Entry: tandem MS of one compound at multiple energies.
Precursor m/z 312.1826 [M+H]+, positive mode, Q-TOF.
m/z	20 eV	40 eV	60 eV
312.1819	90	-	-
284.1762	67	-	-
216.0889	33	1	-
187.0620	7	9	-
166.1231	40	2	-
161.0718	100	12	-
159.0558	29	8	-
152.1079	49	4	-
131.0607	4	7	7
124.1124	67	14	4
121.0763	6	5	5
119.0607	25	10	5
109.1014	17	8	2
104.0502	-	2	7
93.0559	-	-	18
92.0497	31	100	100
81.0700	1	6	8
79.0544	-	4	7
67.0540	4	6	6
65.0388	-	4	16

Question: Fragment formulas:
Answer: 216.0889 C10H10N5O+, 152.1079 C9H14NO+, 124.1124 C8H14N+, 109.1014 C8H13+, 92.0497 C6H6N+, 65.0388 C5H5+
Question: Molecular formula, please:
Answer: C17H21N5O
Question: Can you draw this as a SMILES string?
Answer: O=C(c1cn(Cc2cccnc2)nn1)N1CCC2CCCCC21
